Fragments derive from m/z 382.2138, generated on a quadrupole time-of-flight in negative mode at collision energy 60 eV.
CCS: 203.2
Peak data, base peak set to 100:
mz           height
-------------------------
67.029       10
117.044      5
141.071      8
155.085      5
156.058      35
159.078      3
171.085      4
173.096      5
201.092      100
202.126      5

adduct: [M-H]-
neutral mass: 383.2209
fragments: 201.092 C13H13O2-, 173.096 C12H13O-, 156.058 C9H6N3-, 155.085 C12H11-, 141.071 C11H9-, 117.044 C7H5N2-, 67.029 C3H3N2-
formula: C22H29N3O3
smiles: Cc1ccccc1C1(C(=O)NC2CC(Cn3ccnc3)CC2O)CCOCC1
